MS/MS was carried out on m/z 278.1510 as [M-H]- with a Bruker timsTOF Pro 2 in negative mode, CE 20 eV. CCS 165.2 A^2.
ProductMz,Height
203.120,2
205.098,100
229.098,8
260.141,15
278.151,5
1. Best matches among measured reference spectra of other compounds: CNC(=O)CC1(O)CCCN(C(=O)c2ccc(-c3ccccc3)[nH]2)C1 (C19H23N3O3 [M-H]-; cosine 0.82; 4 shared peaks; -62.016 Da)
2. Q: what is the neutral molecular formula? C14H21N3O3
3. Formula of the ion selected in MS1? C14H20N3O3-
4. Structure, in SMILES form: CNC(=O)CC1(O)CCCN(C(=O)c2[nH]ccc2C)C1
